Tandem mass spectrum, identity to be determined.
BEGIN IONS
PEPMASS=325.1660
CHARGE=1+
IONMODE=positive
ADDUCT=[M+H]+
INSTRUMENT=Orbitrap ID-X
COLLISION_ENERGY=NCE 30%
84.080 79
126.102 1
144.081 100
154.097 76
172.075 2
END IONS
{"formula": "C18H20N4O2", "smiles": "Cc1cccc2c(CC(=O)N3CCCCC3c3ncon3)c[nH]c12"}
